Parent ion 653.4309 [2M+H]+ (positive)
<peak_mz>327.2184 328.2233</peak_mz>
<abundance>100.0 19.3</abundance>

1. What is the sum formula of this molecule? C19H26N4O
2. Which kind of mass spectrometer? Bruker timsTOF Pro 2
3. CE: 20 eV
4. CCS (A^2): 250.6
